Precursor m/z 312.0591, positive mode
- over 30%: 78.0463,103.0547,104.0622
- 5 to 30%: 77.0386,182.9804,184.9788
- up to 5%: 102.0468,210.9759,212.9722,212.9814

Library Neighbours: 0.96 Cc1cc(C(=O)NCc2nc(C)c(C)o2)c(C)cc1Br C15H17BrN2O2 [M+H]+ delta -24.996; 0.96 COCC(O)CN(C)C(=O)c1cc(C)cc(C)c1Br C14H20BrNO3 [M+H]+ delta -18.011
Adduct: [M+H]+
Neutral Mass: 311.0521
Formula: C14H18BrNO2
Diagnostic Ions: 77.0386 = phenyl
Smiles: Cc1cc(C(=O)NCC2(O)CCC2)c(C)cc1Br
Instrument: Bruker timsTOF Pro 2
Collision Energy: 60 eV
Ccs: 165.8
